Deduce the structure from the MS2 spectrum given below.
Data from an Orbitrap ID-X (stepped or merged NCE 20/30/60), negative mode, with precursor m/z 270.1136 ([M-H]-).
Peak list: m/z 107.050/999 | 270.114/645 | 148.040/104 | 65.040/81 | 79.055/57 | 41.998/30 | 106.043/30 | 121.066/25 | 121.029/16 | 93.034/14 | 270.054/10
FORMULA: C16H17NO3
SMILES: COc1cccc(CNC(=O)Cc2cccc(O)c2)c1
